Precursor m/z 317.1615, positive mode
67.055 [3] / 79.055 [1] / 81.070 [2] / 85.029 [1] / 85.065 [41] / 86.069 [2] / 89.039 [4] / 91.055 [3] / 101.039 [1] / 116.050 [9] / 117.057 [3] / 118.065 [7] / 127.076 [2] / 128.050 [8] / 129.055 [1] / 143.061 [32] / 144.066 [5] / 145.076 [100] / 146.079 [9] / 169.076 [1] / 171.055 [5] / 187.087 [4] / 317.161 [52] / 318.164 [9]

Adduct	[M+H]+
Neutral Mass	316.1535
Formula	C16H20N4O3
Fragments	143.061 C9H7N2+; 128.050 C9H6N+; 118.065 C8H8N+; 116.050 C8H6N+; 85.065 C5H9O+
Smiles	O=C(CC1CCCCO1)Nc1ccc(-n2cc(CO)nn2)cc1
Instrument	Bruker timsTOF Pro 2
Collision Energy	20/40/60 eV combined
Ccs	186.3
